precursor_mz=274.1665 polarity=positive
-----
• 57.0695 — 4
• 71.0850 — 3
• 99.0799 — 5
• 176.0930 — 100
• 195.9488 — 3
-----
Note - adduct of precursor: [M+H]+
Composition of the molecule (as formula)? C14H19N5O
Structure, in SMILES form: Cc1ccc(-n2nccc2NC(=O)CC(C)(C)C)nn1
Which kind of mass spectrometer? Orbitrap ID-X
Energy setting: NCE 20
